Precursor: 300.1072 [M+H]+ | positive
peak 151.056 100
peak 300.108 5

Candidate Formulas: C13H17NO7 (-1.9 ppm), C14H18FNO3S (+2.6 ppm), C7H19ClN7O2P (-9.1 ppm); 33 CHNOPSFCl formulas within 10 ppm
Formula: C14H18FNO3S
Fragments: 151.056 C9H8FO+
Smiles: O=S(C)(=O)C1(CNC(=O)c2cc(C)c(F)c(C)c2)CC1
Instrument: Bruker timsTOF Pro 2
Collision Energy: 20 eV
Ccs: 169.7
